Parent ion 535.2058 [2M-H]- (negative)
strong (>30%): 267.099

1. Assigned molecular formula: C12H16N2O5
2. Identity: 4-(3,5-dimethyl-1,2-oxazole-4-carbonyl)-2-methylmorpholine-2-carboxylic acid
3. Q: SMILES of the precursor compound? Cc1noc(C)c1C(=O)N1CCOC(C)(C(=O)O)C1
4. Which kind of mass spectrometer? Bruker timsTOF Pro 2
5. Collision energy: 20 eV
6. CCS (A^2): 220.0
